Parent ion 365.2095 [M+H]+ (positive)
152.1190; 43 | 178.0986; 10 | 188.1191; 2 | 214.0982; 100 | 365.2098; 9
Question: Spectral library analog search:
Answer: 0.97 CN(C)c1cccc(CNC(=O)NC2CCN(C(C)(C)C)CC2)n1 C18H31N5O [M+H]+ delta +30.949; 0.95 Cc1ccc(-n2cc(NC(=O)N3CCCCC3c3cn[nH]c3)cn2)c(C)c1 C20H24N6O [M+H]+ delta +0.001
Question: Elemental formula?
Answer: C20H24N6O
Question: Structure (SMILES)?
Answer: Cc1ccc(-n2cc(NC(=O)N3CCC(c4ncc[nH]4)CC3)cn2)c(C)c1
Question: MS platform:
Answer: Bruker timsTOF Pro 2
Question: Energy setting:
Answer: 20 eV
Question: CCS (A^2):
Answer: 198.1
